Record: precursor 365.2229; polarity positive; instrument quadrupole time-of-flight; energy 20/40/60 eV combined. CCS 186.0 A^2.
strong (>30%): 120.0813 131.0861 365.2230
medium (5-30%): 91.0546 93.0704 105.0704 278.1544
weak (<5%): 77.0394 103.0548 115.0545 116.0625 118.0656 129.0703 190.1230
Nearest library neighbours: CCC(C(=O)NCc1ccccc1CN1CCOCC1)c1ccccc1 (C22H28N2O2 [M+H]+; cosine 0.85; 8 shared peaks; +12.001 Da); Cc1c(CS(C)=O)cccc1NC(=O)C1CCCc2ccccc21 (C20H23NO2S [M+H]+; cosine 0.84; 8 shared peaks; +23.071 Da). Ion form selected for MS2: [M+H]+. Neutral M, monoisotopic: 364.2151. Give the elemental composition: C23H28N2O2. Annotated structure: c1(CN2CCOCC2)ccccc1CNC(=O)C1CCCc2ccccc21.
